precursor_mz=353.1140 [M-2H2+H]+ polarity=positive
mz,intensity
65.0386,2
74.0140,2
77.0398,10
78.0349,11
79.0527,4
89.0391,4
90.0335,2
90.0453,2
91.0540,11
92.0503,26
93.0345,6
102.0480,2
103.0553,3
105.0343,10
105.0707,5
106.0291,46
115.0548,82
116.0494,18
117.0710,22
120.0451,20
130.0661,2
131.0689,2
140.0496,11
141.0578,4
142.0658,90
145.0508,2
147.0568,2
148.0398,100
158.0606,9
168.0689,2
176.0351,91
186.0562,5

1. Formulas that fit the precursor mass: C19H20N2O5 (+2.3 ppm), C16H27ClF2O2S (-2.3 ppm), C14H21ClF4N4 (-3.0 ppm), C12H25N2O8P (+8.9 ppm); 79 CHNOPSFCl formulas within 10 ppm
2. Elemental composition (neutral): C19H20N2O5
3. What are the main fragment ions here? 176.0351 C9H6NO3+, 148.0398 C8H6NO2+, 142.0658 C10H8N+, 115.0548 C9H7+, 106.0291 C6H4NO+
4. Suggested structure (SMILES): O=C(O)c1ccc(CNC(=O)C2CC(=O)N(CCc3ccccc3)C2)o1
5. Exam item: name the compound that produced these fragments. 5-({[5-oxo-1-(2-phenylethyl)pyrrolidin-3-yl]formamido}methyl)furan-2-carboxylic acid
6. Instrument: Bruker timsTOF Pro 2
7. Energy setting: 60 eV
8. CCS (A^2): 186.9
